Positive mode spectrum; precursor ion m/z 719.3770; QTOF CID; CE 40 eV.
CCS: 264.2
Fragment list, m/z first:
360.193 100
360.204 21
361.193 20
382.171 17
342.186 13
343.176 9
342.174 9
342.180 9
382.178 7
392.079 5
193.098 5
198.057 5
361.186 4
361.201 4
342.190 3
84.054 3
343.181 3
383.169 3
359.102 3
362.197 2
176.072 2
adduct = [2M+H]+
neutral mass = 359.1845
formula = C19H25N3O4
precursor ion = C38H51N6O8+
rdbe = 9
smiles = O=C1CCC(NC(=O)c2cc3c([nH]c2=O)CCCC3)C(C2CCCO2)N1
